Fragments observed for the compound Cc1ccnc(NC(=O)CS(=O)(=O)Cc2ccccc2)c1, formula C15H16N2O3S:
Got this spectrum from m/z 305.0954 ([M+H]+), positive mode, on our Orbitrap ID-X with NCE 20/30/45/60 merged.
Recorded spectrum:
# m/z | Abund | label
91.0540 | 1000 | C7H7+
305.0953 | 713 | C15H17N2O3S+
108.0679 | 442 | C6H8N2+
109.0758 | 238 | C6H9N2+
150.0786 | 186 | C8H10N2O+
241.1337 | 116 | 
194.0269 | 105 | C9H8NO2S+
277.0644 | 101 | 
199.1229 | 78 | 
223.1230 | 46 | 
149.0708 | 40 | C8H9N2O+
110.0597 | 35 | 
65.0382 | 31 | 
139.0324 | 30 | 
179.0034 | 30 | 
229.0611 | 29 | 
81.0569 | 26 | 
197.0378 | 25 | C8H9N2O2S+
189.0296 | 25 | 
135.0550 | 23 | C7H7N2O+
